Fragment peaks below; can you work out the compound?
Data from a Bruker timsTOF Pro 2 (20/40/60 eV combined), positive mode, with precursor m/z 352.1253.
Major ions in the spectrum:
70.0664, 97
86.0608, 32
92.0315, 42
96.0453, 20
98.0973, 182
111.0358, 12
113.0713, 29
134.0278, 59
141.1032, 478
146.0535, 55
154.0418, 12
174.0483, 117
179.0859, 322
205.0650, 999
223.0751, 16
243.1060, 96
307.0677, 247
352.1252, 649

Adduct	[M+H]+
Formula	C12H19F2N5O3S
Smiles	CCNS(=O)(=O)C1CCN(C(=O)Nc2cnn(CC(F)F)c2)C1
